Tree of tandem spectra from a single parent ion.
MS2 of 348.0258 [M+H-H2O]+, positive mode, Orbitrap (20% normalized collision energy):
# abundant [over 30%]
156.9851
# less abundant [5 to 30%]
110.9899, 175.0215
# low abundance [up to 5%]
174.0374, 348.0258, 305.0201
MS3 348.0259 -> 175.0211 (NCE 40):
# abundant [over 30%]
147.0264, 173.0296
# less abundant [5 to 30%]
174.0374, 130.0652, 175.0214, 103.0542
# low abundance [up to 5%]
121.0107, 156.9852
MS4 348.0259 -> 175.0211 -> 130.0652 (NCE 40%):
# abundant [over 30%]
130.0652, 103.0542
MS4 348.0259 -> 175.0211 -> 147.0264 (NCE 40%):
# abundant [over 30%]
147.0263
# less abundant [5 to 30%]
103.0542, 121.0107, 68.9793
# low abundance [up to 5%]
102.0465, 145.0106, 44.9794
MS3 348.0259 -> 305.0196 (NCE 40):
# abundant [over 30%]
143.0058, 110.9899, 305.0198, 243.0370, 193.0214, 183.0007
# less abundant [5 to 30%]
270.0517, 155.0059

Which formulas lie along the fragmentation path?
C17H12ClFNO2S+ -(C7H5ClFNO)-> C10H7OS+ -(CO)-> C9H7S+
C17H12ClFNO2S+ -(CHNO)-> C16H11ClFOS+
Formula	C17H13ClFNO3S
Smiles	O=C(NCC(O)c1ccc(-c2ccsc2)o1)c1c(F)cccc1Cl
